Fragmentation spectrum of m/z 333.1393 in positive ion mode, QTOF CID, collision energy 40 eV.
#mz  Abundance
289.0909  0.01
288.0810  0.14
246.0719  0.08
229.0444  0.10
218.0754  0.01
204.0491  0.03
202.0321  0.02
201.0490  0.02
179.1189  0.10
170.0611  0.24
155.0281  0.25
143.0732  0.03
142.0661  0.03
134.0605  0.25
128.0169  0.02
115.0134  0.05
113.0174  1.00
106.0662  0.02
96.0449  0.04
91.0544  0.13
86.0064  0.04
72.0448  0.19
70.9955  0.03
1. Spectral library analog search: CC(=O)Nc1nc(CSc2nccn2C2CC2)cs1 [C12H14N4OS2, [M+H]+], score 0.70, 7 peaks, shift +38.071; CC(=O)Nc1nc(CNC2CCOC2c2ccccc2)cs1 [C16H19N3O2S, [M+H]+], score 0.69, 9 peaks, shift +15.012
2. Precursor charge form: [M+H]+
3. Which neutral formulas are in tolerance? C15H22ClF5 (-3.0 ppm), C16H20N4O2S (+4.0 ppm), C10H20ClF3N6O (-5.7 ppm), C13H18F2N4O4 (+7.3 ppm), C18H21ClN2O2 (+8.6 ppm); 63 CHNOPSFCl formulas within 10 ppm
4. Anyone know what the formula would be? C16H20N4O2S
5. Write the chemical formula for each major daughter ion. 288.0810 C14H14N3O2S+, 229.0444 C12H9N2OS+, 179.1189 C10H15N2O+, 155.0281 C6H7N2OS+, 134.0605 C8H8NO+, 113.0174 C4H5N2S+, 91.0544 C7H7+, 72.0448 C3H6NO+
6. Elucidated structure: CC(=O)Nc1nc(CNc2ccc(C(=O)N(C)C)c(C)c2)cs1
